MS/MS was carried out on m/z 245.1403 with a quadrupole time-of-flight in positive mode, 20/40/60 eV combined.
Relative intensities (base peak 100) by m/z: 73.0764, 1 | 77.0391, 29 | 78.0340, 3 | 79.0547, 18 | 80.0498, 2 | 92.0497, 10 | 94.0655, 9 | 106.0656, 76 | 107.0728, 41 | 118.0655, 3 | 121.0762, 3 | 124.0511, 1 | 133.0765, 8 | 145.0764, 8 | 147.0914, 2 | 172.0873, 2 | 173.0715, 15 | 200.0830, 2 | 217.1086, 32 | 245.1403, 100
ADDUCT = [M+H]+
FORMULA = C13H16N4O
SMILES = CCOc1cc(NCc2cncc(C)c2)ncn1
